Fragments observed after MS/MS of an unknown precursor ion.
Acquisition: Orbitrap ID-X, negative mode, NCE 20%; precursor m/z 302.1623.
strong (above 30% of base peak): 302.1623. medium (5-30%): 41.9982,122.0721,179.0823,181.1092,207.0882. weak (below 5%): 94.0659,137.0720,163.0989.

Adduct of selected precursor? [M-H]-. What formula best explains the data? C15H21N5O2. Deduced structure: Cc1cc(C)c(C(=O)NCC2CCC(c3n[nH]c(C)n3)O2)[nH]1.
